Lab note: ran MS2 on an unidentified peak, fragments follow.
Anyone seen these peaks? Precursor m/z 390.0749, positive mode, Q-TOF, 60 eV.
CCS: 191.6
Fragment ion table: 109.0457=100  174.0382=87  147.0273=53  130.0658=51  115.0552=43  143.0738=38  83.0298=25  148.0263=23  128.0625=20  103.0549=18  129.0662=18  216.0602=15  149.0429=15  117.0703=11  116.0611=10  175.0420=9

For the [M+H]+ case the neutral comes to 390.0749 - 1.0073 = 389.0676 Da.
Accurate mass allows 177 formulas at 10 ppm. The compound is C18H16FN3O2S2 (+2.1 ppm, 12 rings plus double bonds).
Major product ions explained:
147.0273 C6H8FOS+, loss of C12H9N3OS
117.0703 C9H9+, loss of C9H8FN3O2S2
109.0457 C7H6F+, loss of C11H11N3O2S2; fluorobenzyl
Rough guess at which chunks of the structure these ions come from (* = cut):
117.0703 *C1(c2ccccc2)CC1
109.0457 *c1ccc(F)c(C)c1
Everything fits Cc1cc(S(=O)(=O)Nc2nnc(C3(c4ccccc4)CC3)s2)ccc1F, a C18H16FN3O2S2 molecule.
